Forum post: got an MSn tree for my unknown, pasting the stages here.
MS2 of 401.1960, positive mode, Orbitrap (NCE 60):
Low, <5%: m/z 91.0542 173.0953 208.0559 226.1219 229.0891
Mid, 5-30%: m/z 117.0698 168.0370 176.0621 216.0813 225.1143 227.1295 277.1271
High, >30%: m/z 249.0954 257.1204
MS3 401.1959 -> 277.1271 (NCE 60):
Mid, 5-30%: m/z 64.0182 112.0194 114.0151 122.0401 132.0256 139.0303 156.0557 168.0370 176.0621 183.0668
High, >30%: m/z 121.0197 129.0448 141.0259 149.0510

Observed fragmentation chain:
C22H24F3N4+ -(C8H9F)-> C14H15F2N4+
{"adduct": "[M+H]+", "formula": "C22H23F3N4", "smiles": "FC(F)(F)c1c(N2CCC(c3ccccc3)CC2)ccn2c(CC3CC3)nnc12"}
